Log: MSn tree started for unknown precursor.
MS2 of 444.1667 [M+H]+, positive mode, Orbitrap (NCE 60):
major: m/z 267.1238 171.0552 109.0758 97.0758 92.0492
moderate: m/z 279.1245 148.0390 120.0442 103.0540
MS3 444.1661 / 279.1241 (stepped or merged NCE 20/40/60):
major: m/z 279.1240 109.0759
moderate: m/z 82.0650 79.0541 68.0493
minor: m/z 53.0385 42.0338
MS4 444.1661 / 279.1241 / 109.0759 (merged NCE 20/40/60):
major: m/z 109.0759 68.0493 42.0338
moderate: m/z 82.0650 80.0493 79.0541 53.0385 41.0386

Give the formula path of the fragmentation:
C24H22N5O4+, minus C8H7NO3 gives C16H15N4O+
Question: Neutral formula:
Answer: C24H21N5O4
Question: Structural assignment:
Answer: Cc1cc(C)n(-c2nc(-c3ccccc3)cc(=O)n2CC(=O)Nc2ccc3c(c2)OCO3)n1
